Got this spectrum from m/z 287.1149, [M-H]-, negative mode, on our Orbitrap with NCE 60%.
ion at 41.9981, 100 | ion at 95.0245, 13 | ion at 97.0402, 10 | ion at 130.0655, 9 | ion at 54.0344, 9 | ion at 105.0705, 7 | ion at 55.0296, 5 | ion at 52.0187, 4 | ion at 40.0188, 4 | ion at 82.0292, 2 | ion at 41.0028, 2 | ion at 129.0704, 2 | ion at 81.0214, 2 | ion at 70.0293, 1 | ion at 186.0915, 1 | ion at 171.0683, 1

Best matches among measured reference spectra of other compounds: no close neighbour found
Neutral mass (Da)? 288.1222
Possible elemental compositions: C14H16N4O3 (-0.2 ppm), C13H24Cl2F2 (-0.5 ppm), C9H17ClN8O (+2.7 ppm), C8H22Cl2N6O (-3.6 ppm); 15 CHNOPSFCl formulas within 5 ppm
Which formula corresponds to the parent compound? C14H16N4O3
Peak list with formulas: 130.0655 C9H8N-, 105.0705 C8H9-, 95.0245 C4H3N2O-, 41.9981 CNO-, 40.0188 C2H2N-
What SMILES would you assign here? Cc1cccc(C)c1CNC(=O)c1cn(CC(=O)O)nn1
